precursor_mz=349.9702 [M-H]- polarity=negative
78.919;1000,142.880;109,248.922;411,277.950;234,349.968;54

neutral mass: 350.9776
formula: C11H14BrNO5S
precursor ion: C11H13BrNO5S-
fragments: 277.950 C8H9BrNO3S-; 248.922 C7H6BrO3S-; 78.919 Br-
smiles: COc1ccc(S(=O)(=O)N(C)C(C)C(=O)O)c(Br)c1
name: 2-(N-methyl-2-bromo-4-methoxybenzenesulfonamido)propanoic acid
instrument: Bruker timsTOF Pro 2
collision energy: stepped 20/40/60 eV
ccs: 167.8
